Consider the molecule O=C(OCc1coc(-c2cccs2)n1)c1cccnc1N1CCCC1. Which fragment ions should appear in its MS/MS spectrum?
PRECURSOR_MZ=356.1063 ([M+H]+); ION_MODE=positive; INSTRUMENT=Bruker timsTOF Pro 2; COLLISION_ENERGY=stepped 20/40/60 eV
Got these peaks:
mz,intensity
356.1080,12
175.0875,14
164.0172,55
136.0222,21
109.0113,100
Ion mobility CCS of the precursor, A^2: 182.5
